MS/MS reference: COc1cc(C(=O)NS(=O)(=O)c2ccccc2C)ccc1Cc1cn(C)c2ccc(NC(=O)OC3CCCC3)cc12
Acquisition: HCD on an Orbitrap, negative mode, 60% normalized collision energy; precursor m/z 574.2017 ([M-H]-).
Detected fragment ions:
63.9619,276 [O2S-] | 107.0497,1000 [C7H7O-] | 155.0167,129 [C7H7O2S-] | 170.0272,374 | 235.0864,261 | 260.0821,105 | 279.0760,180 | 292.1083,230 | 318.0870,109 | 339.1485,111 | 414.0912,169 | 432.1015,865 [C23H18N3O4S-] | 458.0810,115
